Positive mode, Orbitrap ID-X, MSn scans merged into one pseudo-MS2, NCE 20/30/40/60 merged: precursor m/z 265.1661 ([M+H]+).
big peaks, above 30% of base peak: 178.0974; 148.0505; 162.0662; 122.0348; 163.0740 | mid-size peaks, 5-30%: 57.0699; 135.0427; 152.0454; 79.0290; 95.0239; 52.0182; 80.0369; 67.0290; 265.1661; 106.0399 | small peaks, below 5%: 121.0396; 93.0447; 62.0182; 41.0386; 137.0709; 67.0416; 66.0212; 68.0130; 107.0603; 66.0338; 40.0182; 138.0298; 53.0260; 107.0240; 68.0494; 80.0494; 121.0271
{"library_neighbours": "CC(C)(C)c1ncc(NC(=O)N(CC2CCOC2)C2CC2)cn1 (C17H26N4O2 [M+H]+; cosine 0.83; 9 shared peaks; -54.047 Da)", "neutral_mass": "264.1586", "formula": "C13H20N4O2", "rdbe": "6", "smiles": "CC(C)(C)c1ncc(NC(=O)N2CCOCC2)cn1"}
